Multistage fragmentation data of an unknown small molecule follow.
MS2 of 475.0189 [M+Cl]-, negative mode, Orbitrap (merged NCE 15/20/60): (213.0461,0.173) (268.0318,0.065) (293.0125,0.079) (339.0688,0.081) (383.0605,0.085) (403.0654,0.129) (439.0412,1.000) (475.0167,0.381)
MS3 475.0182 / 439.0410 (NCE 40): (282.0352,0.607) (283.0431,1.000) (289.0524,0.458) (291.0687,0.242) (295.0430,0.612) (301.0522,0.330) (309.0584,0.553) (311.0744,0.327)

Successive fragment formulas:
C18H12Cl2F3N4O4-, minus ClH gives C18H11ClF3N4O4-
Q: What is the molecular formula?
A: C18H12ClF3N4O4
Q: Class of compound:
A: Quinolines and derivatives / Quinoline carboxylic acids
Q: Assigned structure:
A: Nc1nc(-n2cc(C(=O)O)c(=O)c3cc(F)c(N4CC(O)C4)c(Cl)c32)c(F)cc1F
Q: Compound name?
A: Delafloxacin
